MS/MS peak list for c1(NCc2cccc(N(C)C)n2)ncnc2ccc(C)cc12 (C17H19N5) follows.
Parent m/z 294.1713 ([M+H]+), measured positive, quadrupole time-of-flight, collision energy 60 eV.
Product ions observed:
strong (>30%): 94.0654 [C6H8N+] 106.0655 [C7H8N+]
medium (5-30%): 120.0685 [C7H8N2+] 77.0385 [C6H5+] 92.0495 [C6H6N+] 91.0422 [C6H5N+] 79.0542 80.0495 [C5H6N+] 135.0914 [C8H11N2+] 93.0577 [C6H7N+] 119.0608 [C7H7N2+]
weak (<5%): 65.0385 108.0805 78.0340 [C5H4N+] 79.0417 [C5H5N+] 68.0492
